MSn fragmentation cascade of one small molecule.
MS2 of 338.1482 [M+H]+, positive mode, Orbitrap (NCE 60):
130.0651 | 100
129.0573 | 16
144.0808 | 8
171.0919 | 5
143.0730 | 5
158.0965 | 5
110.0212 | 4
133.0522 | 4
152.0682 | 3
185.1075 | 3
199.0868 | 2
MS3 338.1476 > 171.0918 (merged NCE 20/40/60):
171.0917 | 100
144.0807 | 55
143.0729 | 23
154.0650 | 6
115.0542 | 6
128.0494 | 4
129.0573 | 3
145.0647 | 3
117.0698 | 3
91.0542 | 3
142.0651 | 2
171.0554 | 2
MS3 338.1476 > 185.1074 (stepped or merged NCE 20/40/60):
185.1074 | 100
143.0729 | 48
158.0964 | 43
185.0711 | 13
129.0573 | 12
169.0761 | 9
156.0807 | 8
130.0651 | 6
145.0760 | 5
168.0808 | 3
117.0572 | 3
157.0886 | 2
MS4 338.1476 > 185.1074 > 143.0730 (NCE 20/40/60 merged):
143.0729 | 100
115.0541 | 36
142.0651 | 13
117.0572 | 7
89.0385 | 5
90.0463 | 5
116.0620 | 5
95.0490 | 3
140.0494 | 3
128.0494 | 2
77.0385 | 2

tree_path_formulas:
C17H19F3N3O+ -(C6H8F3NO)-> C11H11N2+
C17H19F3N3O+ -(C5H6F3NO)-> C12H13N2+ -(C2H4N)-> C10H9N+
Question: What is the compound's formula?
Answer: C17H18F3N3O
Question: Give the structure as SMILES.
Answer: CC1CN(C(=O)c2ccnc3ccccc23)CCN1CC(F)(F)F
